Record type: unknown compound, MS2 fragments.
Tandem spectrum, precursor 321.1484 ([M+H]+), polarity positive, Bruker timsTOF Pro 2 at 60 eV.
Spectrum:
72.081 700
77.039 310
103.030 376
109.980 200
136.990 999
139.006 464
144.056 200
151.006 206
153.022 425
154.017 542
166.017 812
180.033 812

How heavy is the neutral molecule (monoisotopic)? 320.1404
Precursor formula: C16H22ClN4O+
Assign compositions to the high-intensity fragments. 180.033 C8H7ClN3+; 166.017 C7H5ClN3+; 136.990 C6H2ClN2+
Deduce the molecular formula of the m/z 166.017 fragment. C7H5ClN3+
Identify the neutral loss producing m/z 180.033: C8H15NO
Proposed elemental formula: C16H21ClN4O
Rings/DBs: 8
Present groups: tertiary amine; aniline nitrogen; nitrile; pyridine; pyrrolidine; aryl chloride
Structure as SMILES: CCN(C)CC12COCC1CN(c1ncc(C#N)cc1Cl)C2
